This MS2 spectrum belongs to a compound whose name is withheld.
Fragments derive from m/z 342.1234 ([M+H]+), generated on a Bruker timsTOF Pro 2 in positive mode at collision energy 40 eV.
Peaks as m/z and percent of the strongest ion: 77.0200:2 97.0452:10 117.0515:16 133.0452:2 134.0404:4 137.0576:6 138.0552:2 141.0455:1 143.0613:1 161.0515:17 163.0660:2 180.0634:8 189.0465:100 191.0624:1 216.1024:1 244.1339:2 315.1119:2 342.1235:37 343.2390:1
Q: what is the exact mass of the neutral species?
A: 341.1151
Q: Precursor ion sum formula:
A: C16H16F4N3O+
Q: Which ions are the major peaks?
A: 189.0465 C10H6FN2O+, 180.0634 C7H9F3NO+, 137.0576 C6H8F3+, 117.0515 C6H7F2+, 97.0452 C6H6F+
Q: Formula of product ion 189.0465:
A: C10H6FN2O+
Q: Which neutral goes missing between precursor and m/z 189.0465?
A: C6H10F3N
Q: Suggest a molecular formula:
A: C16H15F4N3O
Q: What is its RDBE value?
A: 9
Q: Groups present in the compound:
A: amide; benzene ring; piperidine; pyrazole; trifluoromethyl; aryl fluoride
Q: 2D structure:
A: Fc1cc(C(=O)N2CCCC(C(F)(F)F)C2)ccc1-n1cccn1
Q: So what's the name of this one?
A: 1-[3-fluoro-4-(1H-pyrazol-1-yl)benzoyl]-3-(trifluoromethyl)piperidine
